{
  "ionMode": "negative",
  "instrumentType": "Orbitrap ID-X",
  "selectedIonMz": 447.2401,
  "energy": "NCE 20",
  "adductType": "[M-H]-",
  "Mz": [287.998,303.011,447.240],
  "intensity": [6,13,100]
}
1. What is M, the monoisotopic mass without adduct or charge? 448.2474
2. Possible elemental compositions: C26H32N4O3 (-0.1 ppm), C18H33F5N4O3 (+0.2 ppm), C18H36N6O5S (+1.3 ppm), C25H36O7 (+2.8 ppm), C16H39ClFN6O3P (-4.5 ppm); 56 CHNOPSFCl formulas within 5 ppm
3. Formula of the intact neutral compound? C26H32N4O3
4. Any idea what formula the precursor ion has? C26H31N4O3-
